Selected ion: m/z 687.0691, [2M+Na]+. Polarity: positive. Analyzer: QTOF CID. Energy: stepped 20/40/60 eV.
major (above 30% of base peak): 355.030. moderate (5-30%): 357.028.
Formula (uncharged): C14H12N4O2S2. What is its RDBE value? 11.
